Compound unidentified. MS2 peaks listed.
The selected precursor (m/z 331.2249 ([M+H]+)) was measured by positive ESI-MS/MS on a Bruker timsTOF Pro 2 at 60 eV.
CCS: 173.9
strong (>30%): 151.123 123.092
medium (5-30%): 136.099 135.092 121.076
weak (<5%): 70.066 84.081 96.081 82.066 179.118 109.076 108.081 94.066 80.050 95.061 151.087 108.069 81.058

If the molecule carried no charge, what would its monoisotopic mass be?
330.2168
Diagnostic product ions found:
70.066 = pyrrolinium (proline/pyrrolidine immonium)
Identify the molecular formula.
C17H26N6O
RDBE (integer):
8
Functional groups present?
amide; pyrrolidine; pyrazole
Enter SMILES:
CCc1nn(C)c(CC)c1CC(=O)N1CCCC1Cn1ccnn1
Name:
2-(3,5-diethyl-1-methyl-1H-pyrazol-4-yl)-1-[(2S)-2-[(1H-1,2,3-triazol-1-yl)methyl]pyrrolidin-1-yl]ethan-1-one
